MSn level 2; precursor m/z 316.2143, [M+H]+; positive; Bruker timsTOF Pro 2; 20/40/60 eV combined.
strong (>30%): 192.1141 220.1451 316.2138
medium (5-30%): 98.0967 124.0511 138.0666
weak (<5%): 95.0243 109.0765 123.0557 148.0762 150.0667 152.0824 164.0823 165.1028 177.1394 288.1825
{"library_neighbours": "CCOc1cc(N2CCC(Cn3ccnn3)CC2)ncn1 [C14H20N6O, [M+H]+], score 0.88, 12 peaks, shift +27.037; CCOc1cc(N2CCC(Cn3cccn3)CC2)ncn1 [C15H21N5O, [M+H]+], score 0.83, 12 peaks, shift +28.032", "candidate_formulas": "C9H27ClFN9 (+2.6 ppm), C17H25N5O (+3.5 ppm), C17H33NS2 (+5.0 ppm); 10 CHNOPSFCl formulas within 10 ppm", "formula": "C17H25N5O", "smiles": "CCOc1cc(N2CCC(Cn3nc(C)cc3C)CC2)ncn1"}
